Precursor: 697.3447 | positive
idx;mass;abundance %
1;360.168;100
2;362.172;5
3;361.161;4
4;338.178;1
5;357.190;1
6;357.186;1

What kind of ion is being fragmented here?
[2M+Na]+
Neutral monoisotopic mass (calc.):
337.1790
Give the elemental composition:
C20H23N3O2
Which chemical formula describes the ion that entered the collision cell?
C40H46N6NaO4+
Determine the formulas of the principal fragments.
360.168 C20H23N3NaO2+
MS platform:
Bruker timsTOF Pro 2
Which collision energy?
20/40/60 eV combined
Collision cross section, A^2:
255.8
